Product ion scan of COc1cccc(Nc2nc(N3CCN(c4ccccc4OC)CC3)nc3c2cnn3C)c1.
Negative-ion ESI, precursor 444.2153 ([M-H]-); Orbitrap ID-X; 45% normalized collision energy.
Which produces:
# high, 30-100%
293.114, 295.130 [C15H15N6O-]
# mid, 5-30%
107.037, 444.212
